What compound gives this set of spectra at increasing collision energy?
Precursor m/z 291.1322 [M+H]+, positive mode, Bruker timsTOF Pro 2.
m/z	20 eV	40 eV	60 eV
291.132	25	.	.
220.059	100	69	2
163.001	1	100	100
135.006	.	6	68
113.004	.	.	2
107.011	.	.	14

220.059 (C9H9F3NO2+) is most intense at low collision energy but is overtaken by 163.001 (C6H2F3O2+) at high collision energy.
Formula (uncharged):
C13H17F3N2O2
SMILES:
CN(CCN1CCCC1)C(=O)c1ccoc1C(F)(F)F
What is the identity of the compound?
N-methyl-N-[2-(pyrrolidin-1-yl)ethyl]-2-(trifluoromethyl)furan-3-carboxamide
